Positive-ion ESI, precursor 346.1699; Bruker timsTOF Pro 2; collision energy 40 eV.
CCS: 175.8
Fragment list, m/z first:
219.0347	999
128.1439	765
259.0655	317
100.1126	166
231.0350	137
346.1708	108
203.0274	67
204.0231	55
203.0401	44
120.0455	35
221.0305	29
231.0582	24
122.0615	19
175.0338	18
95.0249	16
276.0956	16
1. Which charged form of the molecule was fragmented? [M+H]+
2. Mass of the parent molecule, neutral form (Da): 345.1623
3. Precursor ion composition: C17H24N5OS+
4. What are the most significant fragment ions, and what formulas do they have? 259.0655 C12H11N4OS+; 203.0401 C9H7N4S+; 128.1439 C8H18N+; 100.1126 C6H14N+
5. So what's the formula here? C17H23N5OS
6. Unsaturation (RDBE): 9
7. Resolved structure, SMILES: CC(C)(C)CN(CCCO)c1ccc2nnc(-c3ccsc3)n2n1
